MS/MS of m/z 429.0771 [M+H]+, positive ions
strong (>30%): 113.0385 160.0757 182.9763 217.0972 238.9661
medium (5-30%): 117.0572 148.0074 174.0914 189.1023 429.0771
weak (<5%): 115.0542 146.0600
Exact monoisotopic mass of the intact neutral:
428.0694
Write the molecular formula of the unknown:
C22H18Cl2N2O3
Precursor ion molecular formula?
C22H19Cl2N2O3+
Main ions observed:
238.9661 C11H5Cl2O2+; 217.0972 C12H13N2O2+; 189.1023 C11H13N2O+; 182.9763 C9H5Cl2+; 174.0914 C11H12NO+; 160.0757 C10H10NO+; 148.0074 C9H5Cl+; 117.0572 C8H7N+
Q: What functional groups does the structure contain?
amide, benzene ring, pyridine, piperidine, furan, aryl chloride
Structure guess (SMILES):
O=C(c1ccc(-c2c(Cl)cccc2Cl)o1)N1CC2CC(C1)c1cccc(=O)n1C2
MS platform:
Orbitrap ID-X, MSn scans merged into one pseudo-MS2
Which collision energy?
merged NCE 20/40/45/60
